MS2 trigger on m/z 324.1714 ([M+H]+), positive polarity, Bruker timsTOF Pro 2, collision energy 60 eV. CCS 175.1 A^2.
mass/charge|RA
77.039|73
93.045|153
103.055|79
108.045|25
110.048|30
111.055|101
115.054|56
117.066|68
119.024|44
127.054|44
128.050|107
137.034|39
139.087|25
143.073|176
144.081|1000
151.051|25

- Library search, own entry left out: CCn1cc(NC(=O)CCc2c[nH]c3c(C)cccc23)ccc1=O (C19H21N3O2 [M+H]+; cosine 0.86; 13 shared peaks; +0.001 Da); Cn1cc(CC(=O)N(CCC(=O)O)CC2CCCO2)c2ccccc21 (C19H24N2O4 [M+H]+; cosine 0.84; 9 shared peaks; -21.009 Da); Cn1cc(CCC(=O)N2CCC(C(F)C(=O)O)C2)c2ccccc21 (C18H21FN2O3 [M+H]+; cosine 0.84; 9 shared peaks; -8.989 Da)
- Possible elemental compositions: C19H21N3O2 (+2.3 ppm), C17H26NO3P (-2.8 ppm), C18H26ClNO2 (-3.4 ppm); 28 CHNOPSFCl formulas within 10 ppm
- Composition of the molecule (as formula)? C19H21N3O2
- Interpreted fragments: 144.081 C10H10N+, 143.073 C10H9N+, 93.045 C5H5N2+
- What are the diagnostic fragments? 77.039 = phenyl
- SMILES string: CCn1cc(NC(=O)CCc2cn(C)c3ccccc23)ccc1=O
